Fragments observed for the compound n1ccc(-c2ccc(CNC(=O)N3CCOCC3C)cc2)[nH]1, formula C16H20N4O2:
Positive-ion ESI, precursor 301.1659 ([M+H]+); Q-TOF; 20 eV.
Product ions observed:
157.0766 = 100 C10H9N2+
145.0765 = 64 C9H9N2+
102.0919 = 41 C5H12NO+
301.1670 = 31 C16H21N4O2+
128.0710 = 25 C6H10NO2+
200.0825 = 11 C11H10N3O+
